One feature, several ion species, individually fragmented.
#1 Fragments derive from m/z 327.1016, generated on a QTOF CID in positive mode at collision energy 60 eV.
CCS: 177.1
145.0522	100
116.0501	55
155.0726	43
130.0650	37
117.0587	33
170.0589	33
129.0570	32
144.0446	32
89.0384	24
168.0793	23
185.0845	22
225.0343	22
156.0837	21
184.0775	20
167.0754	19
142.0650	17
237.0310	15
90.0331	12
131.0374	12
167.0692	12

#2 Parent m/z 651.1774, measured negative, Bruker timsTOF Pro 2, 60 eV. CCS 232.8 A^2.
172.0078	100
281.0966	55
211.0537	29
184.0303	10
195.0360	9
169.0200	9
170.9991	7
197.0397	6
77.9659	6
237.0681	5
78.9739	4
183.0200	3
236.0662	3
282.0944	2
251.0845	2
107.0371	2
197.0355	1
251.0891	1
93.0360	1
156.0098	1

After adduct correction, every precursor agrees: 326.0943 from 327.1016 as [M+H]+, 326.0923 from 651.1774 as [2M-H]-.
1. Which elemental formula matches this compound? C14H18N2O5S
2. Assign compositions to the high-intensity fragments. from the [2M-H]- precursor, 281.0966 C13H17N2O3S-, 211.0537 C9H11N2O2S-, 172.0078 C6H6NO3S-, 78.9739 HNO2S-, 77.9659 NO2S-
3. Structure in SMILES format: NS(=O)(=O)c1ccc(N2CCOC(C3CC3)C2)c(C(=O)O)c1
